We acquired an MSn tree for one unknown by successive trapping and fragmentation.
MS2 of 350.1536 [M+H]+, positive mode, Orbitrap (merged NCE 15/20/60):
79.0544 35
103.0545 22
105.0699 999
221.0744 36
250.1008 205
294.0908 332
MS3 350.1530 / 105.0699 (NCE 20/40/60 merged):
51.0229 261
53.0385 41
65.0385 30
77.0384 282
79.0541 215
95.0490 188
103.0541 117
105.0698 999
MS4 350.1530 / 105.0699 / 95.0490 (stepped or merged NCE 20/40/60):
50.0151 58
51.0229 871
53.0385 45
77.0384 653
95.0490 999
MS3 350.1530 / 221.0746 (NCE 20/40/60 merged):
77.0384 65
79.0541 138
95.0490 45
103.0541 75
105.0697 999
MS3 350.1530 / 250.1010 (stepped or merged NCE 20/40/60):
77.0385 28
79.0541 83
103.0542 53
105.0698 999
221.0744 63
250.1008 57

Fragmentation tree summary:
C17H24N3O3S+, minus C9H15N3O3S gives C8H9+
C17H24N3O3S+, minus C6H11NO2 gives C11H13N2OS+
C17H24N3O3S+, minus C5H8O2 gives C12H16N3OS+
Formula	C17H23N3O3S
Smiles	Cc1ccccc1CSc1nnc(CCNC(=O)OC(C)(C)C)o1
Name	tert-butyl 2-{5-[(2-methylbenzyl)sulfanyl]-1,3,4-oxadiazol-2-yl}ethylcarbamate
